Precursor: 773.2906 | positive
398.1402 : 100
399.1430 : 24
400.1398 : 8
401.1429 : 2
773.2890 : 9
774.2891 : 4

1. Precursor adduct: [2M+Na]+
2. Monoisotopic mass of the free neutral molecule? 375.1504
3. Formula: C20H25NO4S
4. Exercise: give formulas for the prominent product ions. 398.1402 C20H25NNaO4S+
5. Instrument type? Bruker timsTOF Pro 2
6. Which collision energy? 20 eV
7. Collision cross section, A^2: 276.8
